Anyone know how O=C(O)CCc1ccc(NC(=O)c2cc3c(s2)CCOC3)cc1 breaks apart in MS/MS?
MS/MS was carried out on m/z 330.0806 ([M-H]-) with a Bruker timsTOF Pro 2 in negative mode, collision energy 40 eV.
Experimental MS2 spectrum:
              peak_mz  relative abundance %                   ion
=================================================================
             109.0112                   100                C6H5S-
             139.0224                    66               C7H7OS-
             190.0504                    34             C10H8NO3-
             146.0611                    20               C9H8NO-
             228.0487                     5            C13H10NOS-
             118.0294                     2               C7H4NO-
